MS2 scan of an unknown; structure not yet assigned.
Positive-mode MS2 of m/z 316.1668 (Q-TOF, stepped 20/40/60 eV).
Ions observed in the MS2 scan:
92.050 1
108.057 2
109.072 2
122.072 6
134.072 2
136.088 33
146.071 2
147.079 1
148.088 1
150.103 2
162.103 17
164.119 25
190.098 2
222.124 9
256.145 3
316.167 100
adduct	[M+H]+
formula	C17H21N3O3
smiles	COC(=O)C1CCc2nnc(CCOc3ccccc3)n2CC1
